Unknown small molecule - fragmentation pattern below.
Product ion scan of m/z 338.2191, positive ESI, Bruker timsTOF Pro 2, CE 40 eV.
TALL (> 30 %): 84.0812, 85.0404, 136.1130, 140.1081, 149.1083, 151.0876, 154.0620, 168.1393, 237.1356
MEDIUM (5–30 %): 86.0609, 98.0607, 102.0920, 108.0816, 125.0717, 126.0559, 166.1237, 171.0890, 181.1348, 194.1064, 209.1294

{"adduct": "[M+H]+", "formula": "C16H27N5O3", "groups": "amide, methoxy, tertiary amine, pyrrolidine", "smiles": "C(COC)n1cc(C(=O)NC2CCCC2N2CCC(OC)C2)nn1"}
